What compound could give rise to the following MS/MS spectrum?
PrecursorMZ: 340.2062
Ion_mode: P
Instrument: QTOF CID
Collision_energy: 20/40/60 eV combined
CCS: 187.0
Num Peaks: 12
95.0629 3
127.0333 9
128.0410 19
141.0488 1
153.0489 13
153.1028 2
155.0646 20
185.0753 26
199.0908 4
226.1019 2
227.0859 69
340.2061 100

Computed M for [M+H]+: 340.2062 - 1.0073 = 339.1989
Of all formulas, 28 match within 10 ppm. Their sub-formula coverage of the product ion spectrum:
C17H26F5N +1.1 ppm, 41%
C17H29N3O2S +2.6 ppm, 98%
C16H31ClFNO3 +3.8 ppm, 81%
C15H31FNO4P +4.3 ppm, 46%
C10H26FN9OS +7.1 ppm, 48%
The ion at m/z 128.0410 discriminates the candidates: C17H29N3O2S gives C5H8N2S+, while C16H31ClFNO3 offers no subformula.
Formula C17H29N3O2S matches the most product ion signal (+2.6 ppm, 5 rings plus double bonds).
With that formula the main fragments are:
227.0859 C10H15N2O2S+, loss of C7H15N
199.0908 C9H15N2OS+, loss of C8H15NO
185.0753 C8H13N2OS+, loss of C9H17NO
155.0646 C7H11N2S+, loss of C10H19NO2
153.0489 C7H9N2S+, loss of C10H21NO2
128.0410 C5H8N2S+, loss of C12H22NO2
127.0333 C5H7N2S+, loss of C12H23NO2
In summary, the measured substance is C1(NC(=O)CSc2nc(C)c(C)n2CCOC)CCCCC1C, of composition C17H29N3O2S.
